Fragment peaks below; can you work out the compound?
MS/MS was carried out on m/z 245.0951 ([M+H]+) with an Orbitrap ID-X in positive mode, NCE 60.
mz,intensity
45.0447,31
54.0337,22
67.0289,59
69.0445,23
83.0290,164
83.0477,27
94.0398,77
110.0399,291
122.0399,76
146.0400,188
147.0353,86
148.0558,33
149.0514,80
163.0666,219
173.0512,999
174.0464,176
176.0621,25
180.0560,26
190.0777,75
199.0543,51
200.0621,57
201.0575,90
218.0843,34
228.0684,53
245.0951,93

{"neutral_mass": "244.0873", "precursor_ion": "C11H10FN6+", "fragments": "228.0684 C11H7FN5+; 110.0399 C6H5FN+", "neutral_losses": "H3N (ammonia) to 228.0684", "formula": "C11H9FN6", "rdbe": "10", "class": "Pyrazolo3,4-dpyrimidines", "groups": "aniline nitrogen; benzene ring; pyrazole; pyrimidine; aryl fluoride", "smiles": "Nc1ncnc2n[nH]c(Nc3ccc(F)cc3)c12"}
